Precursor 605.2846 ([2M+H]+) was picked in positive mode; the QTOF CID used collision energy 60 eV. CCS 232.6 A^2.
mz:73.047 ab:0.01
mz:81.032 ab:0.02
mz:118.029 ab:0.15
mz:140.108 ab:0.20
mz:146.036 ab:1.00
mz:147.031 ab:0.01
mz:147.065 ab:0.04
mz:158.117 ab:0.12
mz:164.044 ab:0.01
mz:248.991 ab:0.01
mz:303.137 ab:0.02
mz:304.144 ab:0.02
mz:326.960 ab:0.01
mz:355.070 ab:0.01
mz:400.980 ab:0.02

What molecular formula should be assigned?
C15H18N4O3
Note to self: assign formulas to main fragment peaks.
158.117 C8H16NO2+, 146.036 C7H4N3O+, 140.108 C8H14NO+
Structural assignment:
O=C(O)CCC1CCCCN1C(=O)c1ccc2[nH]nnc2c1
